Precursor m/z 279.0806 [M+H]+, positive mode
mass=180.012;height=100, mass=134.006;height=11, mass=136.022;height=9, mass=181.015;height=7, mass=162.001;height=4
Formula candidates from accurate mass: C10H15FN2O4S (-1.2 ppm), C13H14N2O3S (+2.9 ppm), C8H15ClN6OS (+6.0 ppm), C9H14N2O8 (-6.1 ppm), C10H12F2N2O5 (+6.8 ppm); 42 CHNOPSFCl formulas within 10 ppm
Based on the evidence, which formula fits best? C13H14N2O3S
Calculated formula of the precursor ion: C13H15N2O3S+
Fragmentation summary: 180.012 C8H6NO2S+; 136.022 C7H6NS+; 134.006 C7H4NS+
SMILES: CC(C)NC(=O)COC(=O)c1cnc2ccsc2c1
Instrument: Bruker timsTOF Pro 2
Energy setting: 40 eV
CCS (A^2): 169.1
